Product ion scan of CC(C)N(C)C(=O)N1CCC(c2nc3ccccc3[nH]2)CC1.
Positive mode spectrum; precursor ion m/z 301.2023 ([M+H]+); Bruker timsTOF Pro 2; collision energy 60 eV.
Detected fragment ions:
(92.050 4) "C6H6N+"
(118.053 3) "C7H6N2+"
(119.060 8) "C7H7N2+"
(130.066 3) "C9H8N+"
(131.061 23) "C8H7N2+"
(132.069 54) "C8H8N2+"
(143.061 10) "C9H7N2+"
(145.077 13) "C9H9N2+"
(156.069 29) "C10H8N2+"
(157.076 100) "C10H9N2+"
(158.084 75) "C10H10N2+"
(169.077 59) "C11H9N2+"
(171.092 29) "C11H11N2+"
(183.092 12) "C12H11N2+"
(185.108 34) "C12H13N2+"
(228.113 7) "C13H14N3O+"
Collision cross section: 172.3
